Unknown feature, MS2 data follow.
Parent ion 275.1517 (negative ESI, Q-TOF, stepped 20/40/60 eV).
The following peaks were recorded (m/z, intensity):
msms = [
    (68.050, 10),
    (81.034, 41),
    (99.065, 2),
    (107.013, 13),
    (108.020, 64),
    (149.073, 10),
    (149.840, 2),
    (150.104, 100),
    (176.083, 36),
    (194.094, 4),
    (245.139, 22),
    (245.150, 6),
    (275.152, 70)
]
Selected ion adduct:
[M-H]-
What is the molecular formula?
C14H20N4O2
Predicted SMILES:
CC(C1CC1)n1cc(NC(=O)NC2C3COCC32)cn1
